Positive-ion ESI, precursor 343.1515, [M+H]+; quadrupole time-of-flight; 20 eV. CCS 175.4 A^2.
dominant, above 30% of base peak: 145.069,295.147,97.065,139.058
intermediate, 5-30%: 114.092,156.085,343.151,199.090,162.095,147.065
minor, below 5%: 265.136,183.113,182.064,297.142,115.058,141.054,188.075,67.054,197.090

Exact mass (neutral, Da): 342.1436
Precursor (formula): C16H27N2O2S2+
Label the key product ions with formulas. 295.147 C15H23N2O2S+, 199.090 C9H15N2OS+, 162.095 C7H16NOS+, 156.085 C8H14NS+, 145.069 C7H13OS+, 139.058 C8H11S+, 114.092 C6H12NO+, 97.065 C6H9O+
Interpret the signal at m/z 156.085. C8H14NS+
Which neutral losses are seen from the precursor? CH4S (methanethiol) to 295.147
What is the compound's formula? C16H26N2O2S2
Total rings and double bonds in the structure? 5
Detected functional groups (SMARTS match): urea; thioether; thiophene
Exam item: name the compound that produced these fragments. 1-{[4-(methylsulfanyl)oxan-4-yl]methyl}-3-[1-(5-methylthiophen-2-yl)propan-2-yl]urea
Predicted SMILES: CSC1(CNC(=O)NC(C)Cc2ccc(C)s2)CCOCC1
